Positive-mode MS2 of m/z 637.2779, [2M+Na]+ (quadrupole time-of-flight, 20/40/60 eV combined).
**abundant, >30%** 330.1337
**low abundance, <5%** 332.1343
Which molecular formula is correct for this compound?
C17H17N5O
Ion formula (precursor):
C34H34N10NaO2+
